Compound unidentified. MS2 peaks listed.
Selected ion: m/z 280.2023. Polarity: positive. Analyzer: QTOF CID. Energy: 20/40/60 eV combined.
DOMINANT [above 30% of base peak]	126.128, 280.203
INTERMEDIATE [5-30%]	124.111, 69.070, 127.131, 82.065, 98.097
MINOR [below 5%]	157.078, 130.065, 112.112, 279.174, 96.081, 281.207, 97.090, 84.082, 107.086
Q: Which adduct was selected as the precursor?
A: [M+H]+
Q: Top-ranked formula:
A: C15H25N3O2
Q: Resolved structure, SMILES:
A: CCN1CCC(N(C)C(=O)c2ccc(CN)o2)C(C)C1
